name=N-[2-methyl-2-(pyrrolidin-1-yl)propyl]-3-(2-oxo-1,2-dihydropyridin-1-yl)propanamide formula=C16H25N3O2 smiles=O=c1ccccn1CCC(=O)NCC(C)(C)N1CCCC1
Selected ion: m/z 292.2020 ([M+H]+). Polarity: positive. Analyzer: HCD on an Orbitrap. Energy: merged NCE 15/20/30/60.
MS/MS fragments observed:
55.0176 [0.17] C3H3O+
55.0540 [0.05] C4H7+
72.0804 [1.00] C4H10N+
96.0441 [0.13] C5H6NO+
126.0912 [0.24] C7H12NO+
197.1650 [0.63] C11H21N2O+
242.0492 [0.02]
292.2022 [0.91] C16H26N3O2+
